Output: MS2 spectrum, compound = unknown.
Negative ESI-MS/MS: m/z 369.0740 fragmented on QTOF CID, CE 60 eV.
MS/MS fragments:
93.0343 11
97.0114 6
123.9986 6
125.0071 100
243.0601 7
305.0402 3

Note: [M-H]- assumed; M = 369.0740 + 1.0073 = 370.0813 Da.
161 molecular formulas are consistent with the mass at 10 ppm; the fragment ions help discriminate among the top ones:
C11H11F5N6O3 0.0 ppm, 100%
C17H12F2N6S +0.1 ppm, 100%
C19H18N2O2S2 +0.8 ppm, 100%
C21H13F3O3 -1.1 ppm, 100%
Although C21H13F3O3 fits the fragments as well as C19H18N2O2S2 does, the formula is C19H18N2O2S2 (+0.8 ppm, RDBE 12).
Annotated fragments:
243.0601 C13H11N2OS-, loss of C6H6OS
125.0071 C6H5OS-, loss of C13H12N2OS
123.9986 C6H4OS-, loss of C13H13N2OS
97.0114 C5H5S-, loss of C14H12N2O2S
93.0343 C6H5O-, loss of C13H12N2OS2
These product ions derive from O=c1[nH]c(C2CSc3ccccc3O2)nc2sc3c(c12)CCCCC3, molecular formula C19H18N2O2S2.
